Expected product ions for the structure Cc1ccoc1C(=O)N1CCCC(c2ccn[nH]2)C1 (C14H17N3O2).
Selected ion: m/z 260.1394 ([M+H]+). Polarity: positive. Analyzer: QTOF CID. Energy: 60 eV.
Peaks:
TALL [> 30 %]: 109.029
MEDIUM [5–30 %]: 81.034,81.045
SHORT [≤ 5 %]: 80.049,106.065,107.061,133.077
CCS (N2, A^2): 155.7
